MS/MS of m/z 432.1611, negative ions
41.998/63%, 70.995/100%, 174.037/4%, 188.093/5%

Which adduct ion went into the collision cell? [M-H]-
Give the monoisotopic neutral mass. 433.1685
So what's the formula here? C22H23N7OS
Peak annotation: 41.998 CNO-
Any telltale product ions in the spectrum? 41.998 = cyanate
List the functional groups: amide, benzene ring, pyrazole, thiazole, pyrimidine
Assigned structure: c1(C)cc(C)nn1-c1cc(NCCNC(=O)c2sc(-c3ccccc3)nc2C)ncn1
Which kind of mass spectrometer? Orbitrap ID-X
Which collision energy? NCE 60
